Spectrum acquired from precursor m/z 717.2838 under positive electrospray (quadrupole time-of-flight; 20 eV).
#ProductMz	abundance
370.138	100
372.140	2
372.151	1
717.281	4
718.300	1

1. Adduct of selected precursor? [2M+Na]+
2. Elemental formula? C17H21N3O5
